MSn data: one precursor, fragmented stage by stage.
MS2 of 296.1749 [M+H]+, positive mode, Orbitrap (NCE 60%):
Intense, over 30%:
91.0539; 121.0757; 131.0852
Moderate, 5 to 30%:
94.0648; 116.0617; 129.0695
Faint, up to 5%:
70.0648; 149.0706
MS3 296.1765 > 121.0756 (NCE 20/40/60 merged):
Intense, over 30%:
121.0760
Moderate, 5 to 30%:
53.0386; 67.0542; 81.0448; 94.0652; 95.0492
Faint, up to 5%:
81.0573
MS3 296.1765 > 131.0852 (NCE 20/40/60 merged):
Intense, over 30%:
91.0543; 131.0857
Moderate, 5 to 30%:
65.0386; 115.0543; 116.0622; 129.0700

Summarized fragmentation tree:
C18H22N3O+ -(C11H13NO)-> C7H9N2+
C18H22N3O+ -(C8H11N3O)-> C10H11+
FORMULA	C18H21N3O
SMILES	O=C(C1CCc2[nH]ncc2C1)N1CCCC1c1ccccc1
